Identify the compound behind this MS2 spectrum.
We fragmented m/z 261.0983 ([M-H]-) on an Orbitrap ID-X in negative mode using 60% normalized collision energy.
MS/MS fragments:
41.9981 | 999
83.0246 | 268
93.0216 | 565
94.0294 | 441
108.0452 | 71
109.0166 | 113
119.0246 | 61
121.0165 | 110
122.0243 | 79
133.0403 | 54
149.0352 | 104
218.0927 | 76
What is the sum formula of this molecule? C12H14N4O3
Suggested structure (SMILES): O=C(c1ccc(=O)[nH]c1)N1CCN2C(=O)NCC2C1
Compound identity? 7-(6-hydroxypyridine-3-carbonyl)-octahydroimidazo[1,5-a]pyrazin-3-one
